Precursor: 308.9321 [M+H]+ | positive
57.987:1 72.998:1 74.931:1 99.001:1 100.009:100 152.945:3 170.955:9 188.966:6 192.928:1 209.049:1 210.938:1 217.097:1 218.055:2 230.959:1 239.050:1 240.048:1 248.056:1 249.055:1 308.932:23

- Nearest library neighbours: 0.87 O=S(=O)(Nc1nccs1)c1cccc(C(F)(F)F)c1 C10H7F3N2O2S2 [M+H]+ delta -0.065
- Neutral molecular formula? C9H6Cl2N2O2S2
- Write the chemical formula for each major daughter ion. 100.009 C3H4N2S+
- Give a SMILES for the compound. O=S(=O)(Nc1nccs1)c1cc(Cl)ccc1Cl
- Structure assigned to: 2,5-dichloro-N-(1,3-thiazol-2-yl)benzenesulfonamide
- Instrument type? Orbitrap ID-X
- CE: 30% (normalized)
